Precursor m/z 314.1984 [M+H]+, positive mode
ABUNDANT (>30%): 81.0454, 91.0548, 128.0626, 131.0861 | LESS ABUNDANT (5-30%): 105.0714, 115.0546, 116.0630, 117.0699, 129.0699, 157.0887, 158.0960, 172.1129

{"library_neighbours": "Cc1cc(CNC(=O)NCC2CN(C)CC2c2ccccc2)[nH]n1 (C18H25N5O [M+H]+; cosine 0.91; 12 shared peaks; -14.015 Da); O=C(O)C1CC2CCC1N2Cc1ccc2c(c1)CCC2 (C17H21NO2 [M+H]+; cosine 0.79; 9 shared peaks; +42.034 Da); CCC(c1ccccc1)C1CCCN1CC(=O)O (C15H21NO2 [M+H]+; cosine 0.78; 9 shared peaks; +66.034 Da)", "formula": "C17H23N5O", "precursor_ion": "C17H24N5O+", "fragments": "172.1129 C12H14N+, 131.0861 C10H11+, 129.0699 C10H9+, 128.0626 C10H8+, 117.0699 C9H9+, 115.0546 C9H7+, 91.0548 C7H7+, 81.0454 C4H5N2+", "diagnostic_ions": "91.0548 = benzyl/tropylium", "rdbe": "9", "groups": "tertiary amine, urea, benzene ring, pyrrolidine, pyrazole", "smiles": "N(CC1CN(C)CC1c1ccccc1)C(=O)NCc1cc[nH]n1", "instrument": "Bruker timsTOF Pro 2", "collision_energy": "60 eV", "ccs": "176.8"}
